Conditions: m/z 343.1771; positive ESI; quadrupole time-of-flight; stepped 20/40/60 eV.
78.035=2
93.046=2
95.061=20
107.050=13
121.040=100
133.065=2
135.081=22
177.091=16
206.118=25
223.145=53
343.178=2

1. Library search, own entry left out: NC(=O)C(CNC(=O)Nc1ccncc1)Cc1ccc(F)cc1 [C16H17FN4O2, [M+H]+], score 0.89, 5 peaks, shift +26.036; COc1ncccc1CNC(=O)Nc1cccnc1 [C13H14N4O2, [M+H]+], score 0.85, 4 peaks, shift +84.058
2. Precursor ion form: [M+H]+
3. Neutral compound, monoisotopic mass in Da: 342.1692
4. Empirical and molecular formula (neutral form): C18H22N4O3
5. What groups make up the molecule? amide, urea, benzene ring, pyridine
6. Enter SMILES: NC(=O)C(CNC(=O)Nc1ccncc1)Cc1ccc(OCC)cc1
